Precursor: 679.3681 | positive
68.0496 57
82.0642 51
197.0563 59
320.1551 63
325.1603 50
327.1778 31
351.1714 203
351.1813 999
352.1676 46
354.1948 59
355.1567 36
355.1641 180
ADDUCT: [2M+Na]+
FORMULA: C18H24N4O2
PRECURSOR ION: C36H48N8NaO4+
FRAGMENTS: 82.0642 C5H8N+, 68.0496 C4H6N+
SMILES: Cc1cc(C)n(-c2cccc(NC(=O)C(N)C3CCOCC3)c2)n1
INSTRUMENT: Bruker timsTOF Pro 2
COLLISION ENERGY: stepped 20/40/60 eV
CCS: 249.0
